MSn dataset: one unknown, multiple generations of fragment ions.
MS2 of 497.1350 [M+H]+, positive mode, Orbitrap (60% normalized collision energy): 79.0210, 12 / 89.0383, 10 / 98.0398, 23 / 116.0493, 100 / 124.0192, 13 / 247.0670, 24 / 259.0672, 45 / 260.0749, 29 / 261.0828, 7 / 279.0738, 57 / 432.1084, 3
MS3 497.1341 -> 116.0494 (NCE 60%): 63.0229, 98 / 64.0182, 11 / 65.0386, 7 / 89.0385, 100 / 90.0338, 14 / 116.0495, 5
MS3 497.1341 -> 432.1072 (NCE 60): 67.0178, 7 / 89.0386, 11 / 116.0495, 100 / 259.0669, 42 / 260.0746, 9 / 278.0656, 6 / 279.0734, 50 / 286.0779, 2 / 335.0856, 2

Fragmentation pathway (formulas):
C24H17F4N6O2+ -(C16H11F4N5O2)-> C8H6N+
C24H17F4N6O2+ -(CH4FNO)-> C23H13F3N5O+
1. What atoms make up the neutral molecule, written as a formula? C24H16F4N6O2
2. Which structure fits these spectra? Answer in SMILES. Cc1c(NC(=O)c2cc(C(N)=O)nc3cc(F)ccc23)c(C(F)(F)F)nn1Cc1ccc(C#N)cc1
